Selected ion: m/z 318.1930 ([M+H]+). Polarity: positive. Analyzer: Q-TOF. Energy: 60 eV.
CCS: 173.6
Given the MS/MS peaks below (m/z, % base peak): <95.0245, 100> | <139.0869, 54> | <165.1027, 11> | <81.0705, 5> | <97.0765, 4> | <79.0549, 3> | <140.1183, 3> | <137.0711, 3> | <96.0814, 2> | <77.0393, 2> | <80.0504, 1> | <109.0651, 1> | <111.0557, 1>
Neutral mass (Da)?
317.1852
What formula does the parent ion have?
C16H24N5O2+
Loss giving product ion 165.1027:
C7H11N3O
Which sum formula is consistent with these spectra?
C16H23N5O2
What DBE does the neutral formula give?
8
What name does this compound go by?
(2S,3S)-2-methyl-3-(5-methyl-1,3,4-oxadiazol-2-yl)-1-[1-(propan-2-yl)-1H-pyrazole-5-carbonyl]piperidine
Molecular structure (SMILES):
Cc1nnc(C2CCCN(C(=O)c3ccnn3C(C)C)C2C)o1
